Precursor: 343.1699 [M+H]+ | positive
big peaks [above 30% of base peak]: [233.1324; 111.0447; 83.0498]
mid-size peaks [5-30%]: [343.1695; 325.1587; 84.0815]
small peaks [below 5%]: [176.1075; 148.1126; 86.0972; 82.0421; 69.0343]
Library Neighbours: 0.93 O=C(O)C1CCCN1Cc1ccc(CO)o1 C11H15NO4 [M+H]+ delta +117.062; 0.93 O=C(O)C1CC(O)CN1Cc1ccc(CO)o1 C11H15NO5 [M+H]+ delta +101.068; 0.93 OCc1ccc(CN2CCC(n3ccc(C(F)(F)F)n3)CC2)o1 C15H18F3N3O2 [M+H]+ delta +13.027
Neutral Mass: 342.1613
Formula: C16H26N2O4S
Precursor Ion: C16H27N2O4S+
Smiles: O=S(=O)(NC1CCCC1)C1CCCN(Cc2ccc(CO)o2)C1
Instrument: Bruker timsTOF Pro 2
Collision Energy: stepped 20/40/60 eV
